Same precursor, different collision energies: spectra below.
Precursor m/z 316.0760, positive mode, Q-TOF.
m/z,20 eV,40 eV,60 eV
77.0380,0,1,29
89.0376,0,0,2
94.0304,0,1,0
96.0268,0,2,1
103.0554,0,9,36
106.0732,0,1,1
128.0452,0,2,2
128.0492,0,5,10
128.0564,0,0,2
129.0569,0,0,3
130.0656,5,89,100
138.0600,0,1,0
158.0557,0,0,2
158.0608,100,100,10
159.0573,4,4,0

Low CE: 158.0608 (C10H8NO+) most intense. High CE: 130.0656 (C9H8N+) most intense.
1. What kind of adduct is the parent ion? [M+H]+
2. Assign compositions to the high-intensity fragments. 158.0608 C10H8NO+; 130.0656 C9H8N+; 128.0492 C9H6N+; 77.0380 C6H5+
3. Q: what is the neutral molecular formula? C15H13N3O3S
4. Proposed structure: Cn1ccc2c(C(=O)NCc3nc(C(=O)O)cs3)cccc21
